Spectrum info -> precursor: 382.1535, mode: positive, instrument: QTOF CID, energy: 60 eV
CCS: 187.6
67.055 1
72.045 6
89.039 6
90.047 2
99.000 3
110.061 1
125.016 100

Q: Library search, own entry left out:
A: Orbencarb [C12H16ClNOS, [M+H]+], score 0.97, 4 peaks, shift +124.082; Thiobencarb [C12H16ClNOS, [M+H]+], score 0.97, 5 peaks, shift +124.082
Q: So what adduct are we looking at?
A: [M+H]+
Q: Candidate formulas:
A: C15H25ClFN3O5 (-1.2 ppm), C18H24ClN3O4 (+1.8 ppm), C13H24ClF4N3O3 (+5.2 ppm), C14H26ClFN5O2P (-9.0 ppm); 95 CHNOPSFCl formulas within 10 ppm
Q: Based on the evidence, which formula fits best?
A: C18H24ClN3O4
Q: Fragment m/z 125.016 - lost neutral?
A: C11H19N3O4
Q: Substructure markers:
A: 125.016 = chlorobenzyl
Q: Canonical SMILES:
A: CN(C)C(=O)N1CCC(C(=O)N(CC(=O)O)Cc2ccc(Cl)cc2)CC1
